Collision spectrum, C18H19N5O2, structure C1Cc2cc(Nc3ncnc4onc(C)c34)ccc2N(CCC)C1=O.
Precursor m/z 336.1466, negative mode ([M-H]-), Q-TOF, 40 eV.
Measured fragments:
264.0891:100[C14H10N5O-] 265.0962:84 336.1468:30[C18H18N5O2-] 294.0997:27[C15H12N5O2-] 238.0857:23 266.0887:22 278.1051:20[C15H12N5O-] 293.0964:13 292.0839:12[C15H10N5O2-] 250.0730:8[C13H8N5O-] 320.1149:5[C17H14N5O2-] 237.0743:5 309.1356:5[C17H17N4O2-] 149.0469:4[C6H5N4O-] 267.0850:3 278.0685:2[C14H8N5O2-]
